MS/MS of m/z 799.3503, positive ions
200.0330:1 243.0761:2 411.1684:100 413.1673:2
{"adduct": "[2M+Na]+", "formula": "C24H24N2O3", "precursor_ion": "C48H48N4NaO6+", "name": "2-(carbamoylmethoxy)-N-(1,1-diphenylpropan-2-yl)benzamide", "smiles": "C(C)(NC(=O)c1ccccc1OCC(N)=O)C(c1ccccc1)c1ccccc1", "instrument": "Bruker timsTOF Pro 2", "collision_energy": "20/40/60 eV combined"}
